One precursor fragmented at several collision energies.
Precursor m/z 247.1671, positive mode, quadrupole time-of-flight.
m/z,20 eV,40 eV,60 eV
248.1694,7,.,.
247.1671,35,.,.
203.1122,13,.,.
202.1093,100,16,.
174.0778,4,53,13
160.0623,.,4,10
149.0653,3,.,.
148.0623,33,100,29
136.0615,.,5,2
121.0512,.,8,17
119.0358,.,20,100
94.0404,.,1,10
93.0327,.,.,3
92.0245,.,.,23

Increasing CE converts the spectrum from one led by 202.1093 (C10H12N5+) to one led by 119.0358 (C5H3N4+).
PRECURSOR_TYPE: [M+H]+
Identify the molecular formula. C12H18N6
Q: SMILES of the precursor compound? CCNC1CCN(c2[nH]cnc3ncnc2-3)CC1
Identity: N-ethyl-1-(1H-purin-6-yl)piperidin-4-amine
